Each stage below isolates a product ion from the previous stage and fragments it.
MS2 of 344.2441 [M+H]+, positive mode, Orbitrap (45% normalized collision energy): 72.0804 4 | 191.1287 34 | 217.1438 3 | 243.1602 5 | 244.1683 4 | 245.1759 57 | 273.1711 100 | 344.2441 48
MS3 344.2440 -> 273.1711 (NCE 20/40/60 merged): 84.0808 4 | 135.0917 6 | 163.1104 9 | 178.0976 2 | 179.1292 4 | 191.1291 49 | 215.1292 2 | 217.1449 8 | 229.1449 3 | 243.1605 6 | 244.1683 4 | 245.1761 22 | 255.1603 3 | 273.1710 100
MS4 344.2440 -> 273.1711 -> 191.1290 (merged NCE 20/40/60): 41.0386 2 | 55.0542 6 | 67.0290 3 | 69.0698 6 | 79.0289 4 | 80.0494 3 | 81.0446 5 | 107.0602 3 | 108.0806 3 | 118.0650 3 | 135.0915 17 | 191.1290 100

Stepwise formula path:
C19H30N5O+ -(C4H9N)-> C15H21N4O+ -(C5H6O)-> C10H15N4+
{"formula": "C19H29N5O", "smiles": "O=C(C1CCN(c2cc(N3CCCCC3)ncn2)CC1)N1CCCC1"}
